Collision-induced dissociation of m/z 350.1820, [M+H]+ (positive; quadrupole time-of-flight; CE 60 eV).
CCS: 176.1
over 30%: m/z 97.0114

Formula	C17H24FN5S
Precursor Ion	C17H25FN5S+
Smiles	CN(Cc1nc(C2CC2)n[nH]1)CC1CC(F)CN1Cc1cccs1
